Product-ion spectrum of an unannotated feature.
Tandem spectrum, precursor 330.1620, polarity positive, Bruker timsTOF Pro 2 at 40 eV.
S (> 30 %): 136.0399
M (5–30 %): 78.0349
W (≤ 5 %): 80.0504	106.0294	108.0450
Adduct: [M+H]+
Formula: C18H20FN3O2
Smiles: COc1ncccc1C(=O)N1CCC(Nc2ccc(F)cc2)CC1
